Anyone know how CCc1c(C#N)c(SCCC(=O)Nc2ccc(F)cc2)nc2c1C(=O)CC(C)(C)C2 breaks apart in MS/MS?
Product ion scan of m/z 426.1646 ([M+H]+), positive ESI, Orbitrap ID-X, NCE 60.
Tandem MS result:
strong (>30%): 166.0662 [C9H9FNO+] 205.0429 [C10H9N2OS+] 261.1053 [C14H17N2OS+]
medium (5-30%): 55.0178 [C3H3O+] 110.0399 [C6H5FN+] 112.0555 [C6H7FN+] 124.0555 [C7H7FN+] 138.0348 [C7H5FNO+] 138.0712 [C8H9FN+] 148.0555 [C9H7FN+]
